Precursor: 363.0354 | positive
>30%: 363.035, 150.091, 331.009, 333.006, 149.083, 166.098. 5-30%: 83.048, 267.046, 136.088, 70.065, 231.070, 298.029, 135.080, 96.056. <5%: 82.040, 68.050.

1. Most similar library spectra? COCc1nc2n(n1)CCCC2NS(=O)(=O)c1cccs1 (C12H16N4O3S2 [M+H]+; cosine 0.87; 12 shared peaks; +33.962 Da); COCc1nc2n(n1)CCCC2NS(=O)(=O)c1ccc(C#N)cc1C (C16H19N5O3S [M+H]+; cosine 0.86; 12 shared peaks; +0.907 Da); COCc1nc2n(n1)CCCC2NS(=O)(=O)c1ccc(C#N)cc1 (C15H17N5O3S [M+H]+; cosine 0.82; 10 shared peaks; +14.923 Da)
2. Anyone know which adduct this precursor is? [M+H]+
3. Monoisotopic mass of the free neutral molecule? 362.0274
4. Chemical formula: C12H15ClN4O3S2
5. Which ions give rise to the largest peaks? 331.009 C11H12ClN4O2S2+, 166.098 C8H12N3O+, 136.088 C7H10N3+
6. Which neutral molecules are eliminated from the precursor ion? CH4O (methanol) to 331.009
7. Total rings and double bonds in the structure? 7
8. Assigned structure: COCc1nc2n(n1)CCCC2NS(=O)(=O)c1ccc(Cl)s1
9. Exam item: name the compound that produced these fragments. 5-chloro-N-[2-(methoxymethyl)-5H,6H,7H,8H-[1,2,4]triazolo[1,5-a]pyridin-8-yl]thiophene-2-sulfonamide
10. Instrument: Bruker timsTOF Pro 2
11. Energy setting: stepped 20/40/60 eV
12. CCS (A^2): 177.7
